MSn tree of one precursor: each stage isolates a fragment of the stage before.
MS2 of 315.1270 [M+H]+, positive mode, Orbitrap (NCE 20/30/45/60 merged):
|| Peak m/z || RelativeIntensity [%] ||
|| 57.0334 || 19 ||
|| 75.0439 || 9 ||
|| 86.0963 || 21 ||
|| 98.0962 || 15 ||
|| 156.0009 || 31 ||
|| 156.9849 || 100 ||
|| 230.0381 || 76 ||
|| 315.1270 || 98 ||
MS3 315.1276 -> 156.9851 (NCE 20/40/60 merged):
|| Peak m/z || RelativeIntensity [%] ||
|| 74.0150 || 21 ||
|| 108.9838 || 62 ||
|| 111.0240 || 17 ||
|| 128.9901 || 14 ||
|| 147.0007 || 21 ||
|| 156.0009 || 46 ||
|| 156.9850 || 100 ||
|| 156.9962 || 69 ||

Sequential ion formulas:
C15H21ClFN2O2+ -(C8H18N2O)-> C7H3ClFO+
FORMULA	C15H20ClFN2O2
SMILES	Fc1cc(Cl)cc(C(=O)NC(CO)CN2CCCCC2)c1
